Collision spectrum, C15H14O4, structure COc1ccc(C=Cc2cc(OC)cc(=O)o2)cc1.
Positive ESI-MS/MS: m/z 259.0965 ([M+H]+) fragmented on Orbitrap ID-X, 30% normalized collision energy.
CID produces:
strong (>30%): 161.0598 231.1023 [C14H15O3+]
medium (5-30%): 259.0972 [C15H15O4+] 171.0807 [C12H11O+] 199.0757 [C13H11O2+] 216.0788 [C13H12O3+] 209.0603 [C14H9O2+] 198.0678 [C13H10O2+] 203.1071 185.0600 [C12H9O2+] 213.0916 [C14H13O2+] 184.0523 [C12H8O2+] 123.0440 [C7H7O2+]
